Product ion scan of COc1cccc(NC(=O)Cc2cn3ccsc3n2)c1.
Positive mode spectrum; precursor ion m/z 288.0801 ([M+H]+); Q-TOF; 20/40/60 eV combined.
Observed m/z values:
111.002 | 203; 137.018 | 1000; 150.056 | 43; 165.013 | 122; 270.070 | 69; 288.081 | 255
